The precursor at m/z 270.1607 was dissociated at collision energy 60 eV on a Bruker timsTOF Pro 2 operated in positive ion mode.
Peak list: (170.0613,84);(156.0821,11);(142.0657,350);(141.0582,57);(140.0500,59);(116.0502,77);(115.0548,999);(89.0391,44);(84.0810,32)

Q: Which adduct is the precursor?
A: [M+H]+
Q: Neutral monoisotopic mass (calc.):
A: 269.1528
Q: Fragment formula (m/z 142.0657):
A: C10H8N+
Q: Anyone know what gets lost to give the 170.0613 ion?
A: C5H12N2
Q: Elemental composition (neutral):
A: C16H19N3O
Q: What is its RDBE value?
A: 9
Q: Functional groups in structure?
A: amide; primary amine; benzene ring; pyridine; pyrrolidine
Q: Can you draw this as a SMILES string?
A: Cc1ccc2cccc(C(=O)N3CCCC3CN)c2n1
